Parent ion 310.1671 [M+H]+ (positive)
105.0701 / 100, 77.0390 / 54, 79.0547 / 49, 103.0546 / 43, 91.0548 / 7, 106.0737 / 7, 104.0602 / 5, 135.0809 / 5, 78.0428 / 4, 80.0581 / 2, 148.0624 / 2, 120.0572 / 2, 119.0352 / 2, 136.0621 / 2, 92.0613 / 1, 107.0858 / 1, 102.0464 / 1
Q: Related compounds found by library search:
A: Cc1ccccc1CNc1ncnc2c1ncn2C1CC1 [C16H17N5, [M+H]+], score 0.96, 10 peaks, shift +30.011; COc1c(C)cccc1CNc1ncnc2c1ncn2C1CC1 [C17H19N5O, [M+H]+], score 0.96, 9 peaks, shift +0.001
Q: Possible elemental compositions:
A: C17H19N5O (+2.8 ppm), C11H21F2N5O3 (-4.6 ppm), C13H25ClFN3O2 (-6.8 ppm); 21 CHNOPSFCl formulas within 10 ppm
Q: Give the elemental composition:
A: C17H19N5O
Q: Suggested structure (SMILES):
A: COc1cccc(CNc2ncnc3c2ncn3C2CC2)c1C
Q: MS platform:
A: Bruker timsTOF Pro 2
Q: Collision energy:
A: 60 eV
Q: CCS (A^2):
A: 173.6
